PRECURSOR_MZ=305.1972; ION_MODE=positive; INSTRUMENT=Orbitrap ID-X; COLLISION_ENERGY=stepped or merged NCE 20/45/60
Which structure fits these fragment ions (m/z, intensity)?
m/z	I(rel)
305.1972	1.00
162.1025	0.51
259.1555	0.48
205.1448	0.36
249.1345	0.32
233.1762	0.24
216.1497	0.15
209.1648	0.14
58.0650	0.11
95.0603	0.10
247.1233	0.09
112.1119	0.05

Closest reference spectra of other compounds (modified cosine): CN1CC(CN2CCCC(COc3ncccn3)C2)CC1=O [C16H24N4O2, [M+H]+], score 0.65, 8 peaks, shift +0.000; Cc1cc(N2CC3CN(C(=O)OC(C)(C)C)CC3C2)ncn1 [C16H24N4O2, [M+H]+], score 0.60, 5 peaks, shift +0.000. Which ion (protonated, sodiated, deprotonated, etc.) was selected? [M+H]+. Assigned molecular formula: C16H24N4O2. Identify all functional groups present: carbamate, piperidine, pyrimidine. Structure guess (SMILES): CCOC(=O)NC1CCN(c2ncnc3c2CCCC3)CC1.
